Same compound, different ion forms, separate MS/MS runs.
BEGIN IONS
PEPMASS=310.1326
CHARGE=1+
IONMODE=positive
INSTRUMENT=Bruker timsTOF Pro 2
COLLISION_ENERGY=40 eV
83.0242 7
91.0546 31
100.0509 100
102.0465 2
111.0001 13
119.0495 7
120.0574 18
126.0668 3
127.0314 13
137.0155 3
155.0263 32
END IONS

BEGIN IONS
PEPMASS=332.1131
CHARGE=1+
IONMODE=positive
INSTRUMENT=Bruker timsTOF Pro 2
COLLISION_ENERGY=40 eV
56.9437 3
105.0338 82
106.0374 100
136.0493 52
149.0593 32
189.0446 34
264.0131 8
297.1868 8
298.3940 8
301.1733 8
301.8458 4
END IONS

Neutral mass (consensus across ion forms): 309.1253 from 310.1326 as [M+H]+; 309.1239 from 332.1131 as [M+Na]+
1. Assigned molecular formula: C15H20ClN3O2
2. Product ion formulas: from the [M+H]+ precursor, 155.0263 C8H8ClO+, 127.0314 C7H8Cl+, 111.0001 C6H4Cl+, 100.0509 C3H6N3O+, 91.0546 C7H7+
3. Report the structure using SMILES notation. Cc1nn(C(C)(C)C)c(=O)n1CCOc1cccc(Cl)c1
